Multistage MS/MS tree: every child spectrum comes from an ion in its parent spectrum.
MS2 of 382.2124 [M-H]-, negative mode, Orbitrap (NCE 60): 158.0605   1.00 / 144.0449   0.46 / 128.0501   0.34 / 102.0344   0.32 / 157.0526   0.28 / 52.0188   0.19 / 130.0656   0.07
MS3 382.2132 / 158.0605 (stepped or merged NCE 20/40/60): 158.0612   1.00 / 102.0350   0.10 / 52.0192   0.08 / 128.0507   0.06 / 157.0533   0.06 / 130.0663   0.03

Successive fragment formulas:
C22H28N3O3-, minus C12H20N2O2 gives C10H8NO-
formula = C22H29N3O3
smiles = O=C(Cn1ccc(=O)c2ccccc21)NCC1(N2CCOCC2)CCCCC1
